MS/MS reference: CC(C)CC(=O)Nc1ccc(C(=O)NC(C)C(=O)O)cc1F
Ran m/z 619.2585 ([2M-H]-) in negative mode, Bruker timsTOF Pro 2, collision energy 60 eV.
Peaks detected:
strong (>30%): 174.0922 [C11H12NO-] 265.1356 [C14H18FN2O2-]
medium (5-30%): 194.0979 309.1254 [C15H18FN2O4-] 245.1283 [C14H17N2O2-]
weak (<5%): 158.0610 [C10H8NO-] 217.1350 [C13H17N2O-]
Collision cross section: 250.0
